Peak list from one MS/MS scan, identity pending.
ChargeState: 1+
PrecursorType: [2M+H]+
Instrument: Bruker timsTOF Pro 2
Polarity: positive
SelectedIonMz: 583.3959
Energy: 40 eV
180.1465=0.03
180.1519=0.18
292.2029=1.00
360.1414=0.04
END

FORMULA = C16H25N3O2
NAME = N-(5-cycloheptyl-1H-pyrazol-3-yl)oxane-4-carboxamide
SMILES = C1CCCCCC1c1cc(NC(=O)C2CCOCC2)n[nH]1
